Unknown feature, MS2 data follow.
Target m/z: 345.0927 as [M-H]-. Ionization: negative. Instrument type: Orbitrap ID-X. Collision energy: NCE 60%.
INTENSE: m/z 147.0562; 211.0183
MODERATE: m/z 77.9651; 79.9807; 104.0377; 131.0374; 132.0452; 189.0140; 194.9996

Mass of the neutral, [M-H]- basis: 345.0927 + 1.0073 = 346.1000 Da
45 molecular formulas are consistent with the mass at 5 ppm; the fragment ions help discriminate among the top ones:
C14H19FN2O5S +0.3 ppm, 100%
C10H18N8O2S2 +1.6 ppm, 100%
C17H18N2O4S +3.6 ppm, 88%
Same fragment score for C14H19FN2O5S and C10H18N8O2S2; reported formula C14H19FN2O5S (error +0.3 ppm, RDBE 6).
Fragments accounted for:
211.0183 C8H7N2O3S-, loss of C6H11FO2
194.9996 C8H5NO3S-, loss of C6H13FNO2
189.0140 C6H6FN2O2S-, loss of C8H12O3
132.0452 C8H6NO-, loss of C6H12FNO4S
131.0374 C8H5NO-, loss of C6H13FNO4S
79.9807 H2NO2S-, loss of C14H16FNO3
77.9651 NO2S-, loss of C14H18FNO3
Portions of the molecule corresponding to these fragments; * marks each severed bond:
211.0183 *NS(=O)(=O)c1ccc(*)c(NC(C)=O)c1
194.9996 *c1ccc(S(*)(=O)=O)cc1NC(C)=O
189.0140 *Nc1cc(S(=O)(=O)N*)ccc1F
132.0452 *c1ccc(*)c(NC(C)=O)c1
Verdict: 4-(3-acetamido-4-fluorobenzenesulfonamido)-4-methylpentanoic acid, formula C14H19FN2O5S, SMILES CC(=O)Nc1cc(S(=O)(=O)NC(C)(C)CCC(=O)O)ccc1F.
A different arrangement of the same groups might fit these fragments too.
